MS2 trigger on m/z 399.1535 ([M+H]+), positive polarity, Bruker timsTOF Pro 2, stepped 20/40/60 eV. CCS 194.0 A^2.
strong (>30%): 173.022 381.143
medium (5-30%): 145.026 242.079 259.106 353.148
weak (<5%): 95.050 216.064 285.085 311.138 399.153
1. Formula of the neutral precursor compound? C19H21F3N2O4
2. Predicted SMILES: O=C(c1cccc(C(F)(F)F)c1)N1CCN(C(=O)CC2(C(=O)O)CCC2)CC1
